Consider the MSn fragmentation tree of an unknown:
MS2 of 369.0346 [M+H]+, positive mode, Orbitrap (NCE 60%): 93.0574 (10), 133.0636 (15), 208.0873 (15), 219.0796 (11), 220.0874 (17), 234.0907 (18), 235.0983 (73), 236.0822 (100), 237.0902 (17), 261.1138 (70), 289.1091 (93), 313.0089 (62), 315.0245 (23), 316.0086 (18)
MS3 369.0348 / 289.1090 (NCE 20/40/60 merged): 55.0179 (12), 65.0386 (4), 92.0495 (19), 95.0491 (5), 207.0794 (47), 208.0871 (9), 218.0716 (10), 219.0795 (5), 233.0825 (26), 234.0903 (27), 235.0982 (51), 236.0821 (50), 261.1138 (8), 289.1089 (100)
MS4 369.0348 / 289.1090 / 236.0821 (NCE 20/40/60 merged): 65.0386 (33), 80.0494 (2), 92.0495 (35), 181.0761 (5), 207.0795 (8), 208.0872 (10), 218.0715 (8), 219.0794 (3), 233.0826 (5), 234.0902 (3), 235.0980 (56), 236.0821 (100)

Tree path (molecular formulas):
C17H14BrN4O+, minus BrH gives C17H13N4O+, minus C3H3N gives C14H10N3O+
Provide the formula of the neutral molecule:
C17H13BrN4O
How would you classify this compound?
Diazanaphthalenes / Benzodiazines
Structure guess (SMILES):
C=CC(=O)Nc1ccc2ncnc(Nc3cccc(Br)c3)c2c1
